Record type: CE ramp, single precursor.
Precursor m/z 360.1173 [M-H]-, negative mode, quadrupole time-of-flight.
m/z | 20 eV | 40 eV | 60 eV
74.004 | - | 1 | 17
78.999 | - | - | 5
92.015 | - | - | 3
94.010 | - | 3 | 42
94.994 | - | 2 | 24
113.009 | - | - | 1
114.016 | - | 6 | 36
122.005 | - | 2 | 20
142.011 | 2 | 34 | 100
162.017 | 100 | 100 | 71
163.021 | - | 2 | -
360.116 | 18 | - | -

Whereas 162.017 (C6H3F3NO-) is the most intense fragment under gentle conditions, 142.011 (C6H2F2NO-) prevails under harsh ones.
Fragments	162.017 C6H3F3NO-; 142.011 C6H2F2NO-; 122.005 C6HFNO-; 114.016 C5H2F2N-; 74.004 C5N-
Formula	C15H18F3N3O4
Smiles	CNC(=O)C1(COC)CCCN1C(=O)c1ccc(C(F)(F)F)c(=O)[nH]1
